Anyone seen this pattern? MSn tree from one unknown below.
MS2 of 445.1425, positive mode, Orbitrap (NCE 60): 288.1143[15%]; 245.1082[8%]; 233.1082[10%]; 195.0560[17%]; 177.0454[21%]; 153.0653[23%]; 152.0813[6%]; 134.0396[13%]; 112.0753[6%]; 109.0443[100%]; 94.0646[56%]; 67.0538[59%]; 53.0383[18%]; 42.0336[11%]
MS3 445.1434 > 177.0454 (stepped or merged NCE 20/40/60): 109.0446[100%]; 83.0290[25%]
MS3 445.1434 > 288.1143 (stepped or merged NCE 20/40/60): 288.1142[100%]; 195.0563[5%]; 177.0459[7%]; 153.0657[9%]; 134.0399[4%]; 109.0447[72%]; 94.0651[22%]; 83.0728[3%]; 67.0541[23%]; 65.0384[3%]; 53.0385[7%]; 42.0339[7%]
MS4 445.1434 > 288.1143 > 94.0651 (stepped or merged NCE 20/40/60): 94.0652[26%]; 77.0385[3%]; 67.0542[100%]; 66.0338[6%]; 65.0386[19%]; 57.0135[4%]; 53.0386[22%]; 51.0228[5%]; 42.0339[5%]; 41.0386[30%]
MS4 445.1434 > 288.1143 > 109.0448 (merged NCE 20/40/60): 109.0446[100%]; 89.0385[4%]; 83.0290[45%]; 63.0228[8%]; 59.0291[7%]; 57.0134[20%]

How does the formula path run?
C22H23ClFN4O3+ -(C13H17ClN2O2)-> C9H6FN2O+
C22H23ClFN4O3+ -(C7H8ClNO)-> C15H15FN3O2+ -(C9H7FN2O2)-> C6H8N+
C22H23ClFN4O3+ -(C7H8ClNO)-> C15H15FN3O2+ -(C8H9N3O2)-> C7H6F+
Question: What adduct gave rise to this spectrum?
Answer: [M+H]+
Question: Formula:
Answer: C22H22ClFN4O3
Question: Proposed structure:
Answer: C(c1ccc(F)cc1)c1nnc(C2CCCN(C(=O)Nc3cc(Cl)ccc3OC)C2)o1
